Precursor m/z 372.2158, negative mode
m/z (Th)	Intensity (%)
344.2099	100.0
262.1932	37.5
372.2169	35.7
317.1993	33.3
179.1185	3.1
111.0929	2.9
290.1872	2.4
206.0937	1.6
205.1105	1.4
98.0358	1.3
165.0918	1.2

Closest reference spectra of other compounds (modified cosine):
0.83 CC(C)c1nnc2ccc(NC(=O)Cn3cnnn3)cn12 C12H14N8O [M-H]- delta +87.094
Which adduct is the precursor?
[M-H]-
Molecular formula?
C18H27N7O2
Assign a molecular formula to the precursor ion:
C18H26N7O2-
Q: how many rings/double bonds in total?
9
Deduced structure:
c1nnnn1CC(=O)N1CCCC(Cc2nc(C3CCCCCC3)no2)C1
Instrument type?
Bruker timsTOF Pro 2
Which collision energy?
20 eV
CCS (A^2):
200.5
